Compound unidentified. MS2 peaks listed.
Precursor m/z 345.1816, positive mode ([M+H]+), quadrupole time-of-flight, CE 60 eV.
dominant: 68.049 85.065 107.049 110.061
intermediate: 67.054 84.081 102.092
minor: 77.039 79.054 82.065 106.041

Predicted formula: C19H24N2O4. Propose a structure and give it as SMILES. Cc1noc(C)c1COc1ccc(CC(=O)NCC2CCCO2)cc1.
